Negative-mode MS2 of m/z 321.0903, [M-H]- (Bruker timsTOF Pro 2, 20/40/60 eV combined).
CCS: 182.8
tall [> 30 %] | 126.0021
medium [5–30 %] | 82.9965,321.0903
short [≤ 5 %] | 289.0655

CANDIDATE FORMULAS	C15H18N2O4S (-3.6 ppm), C23H14O2 (-5.6 ppm), C10H21F3N2O2S2 (-6.5 ppm), C18H14N2O4 (+6.9 ppm); 68 CHNOPSFCl formulas within 10 ppm
FORMULA	C15H18N2O4S
PRECURSOR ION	C15H17N2O4S-
FRAGMENTS	126.0021 C5H4NOS-; 82.9965 C4H3S-
SMILES	N(C(=O)c1cc(C(N)=O)cs1)C(COC)c1ccc(CC)o1
